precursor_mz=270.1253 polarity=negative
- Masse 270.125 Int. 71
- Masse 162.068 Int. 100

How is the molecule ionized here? [M-H]-
What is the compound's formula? C15H17N3O2
Main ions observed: 162.068 C8H8N3O-
Inferred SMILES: C#CCCCCC(=O)Nc1ncnc2oc(C)c(C)c12
MS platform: Bruker timsTOF Pro 2
Energy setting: 20 eV
Collision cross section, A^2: 168.4
